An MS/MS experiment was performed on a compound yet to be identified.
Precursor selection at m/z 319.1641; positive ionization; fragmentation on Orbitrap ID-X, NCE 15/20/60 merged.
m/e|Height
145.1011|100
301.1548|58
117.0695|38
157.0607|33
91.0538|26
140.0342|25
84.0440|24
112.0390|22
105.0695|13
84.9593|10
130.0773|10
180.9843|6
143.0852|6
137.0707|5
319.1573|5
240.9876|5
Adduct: [M+H]+
Precursor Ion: C17H23N2O4+
Fragments: 301.1548 C17H21N2O3+, 157.0607 C6H9N2O3+, 145.1011 C11H13+, 117.0695 C9H9+, 91.0538 C7H7+
Formula: C17H22N2O4
Rdbe: 8
Groups: amide; imide; alcohol; benzene ring
Smiles: N(CC(C)(O)CCc1ccccc1)C(=O)CN1C(=O)CCC1=O
